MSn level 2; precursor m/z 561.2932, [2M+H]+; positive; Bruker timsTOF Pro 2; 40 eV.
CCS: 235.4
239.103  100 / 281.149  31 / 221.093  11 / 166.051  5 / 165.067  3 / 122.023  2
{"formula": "C14H20N2O4", "fragments": "281.149 C14H21N2O4+, 239.103 C11H15N2O4+, 221.093 C11H13N2O3+, 166.051 C8H8NO3+, 165.067 C8H9N2O2+", "smiles": "CC(C)OCC1CN(C(=O)c2cc[nH]c(=O)c2)CCO1", "name": "4-{2-[(propan-2-yloxy)methyl]morpholine-4-carbonyl}-1,2-dihydropyridin-2-one"}
